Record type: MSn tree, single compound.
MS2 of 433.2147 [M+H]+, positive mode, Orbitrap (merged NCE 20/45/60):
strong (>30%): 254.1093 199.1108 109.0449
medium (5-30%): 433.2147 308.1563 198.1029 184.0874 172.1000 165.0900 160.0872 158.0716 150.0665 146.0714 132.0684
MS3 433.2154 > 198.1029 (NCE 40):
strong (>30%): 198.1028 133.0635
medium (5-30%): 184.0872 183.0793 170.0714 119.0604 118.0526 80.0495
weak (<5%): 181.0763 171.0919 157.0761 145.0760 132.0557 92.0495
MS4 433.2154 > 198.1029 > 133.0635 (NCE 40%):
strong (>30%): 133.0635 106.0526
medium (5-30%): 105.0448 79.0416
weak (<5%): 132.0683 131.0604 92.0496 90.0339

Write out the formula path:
C24H26FN6O+ -(C12H14FN3O)-> C12H12N3+ -(C5H5)-> C7H7N3+
Give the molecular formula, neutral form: C24H25FN6O. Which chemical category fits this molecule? Benzimidazoles. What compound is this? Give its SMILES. CN(c1nccc(=O)[nH]1)C1CCN(c2nc3ccccc3n2Cc2ccc(F)cc2)CC1. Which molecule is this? Mizolastine.
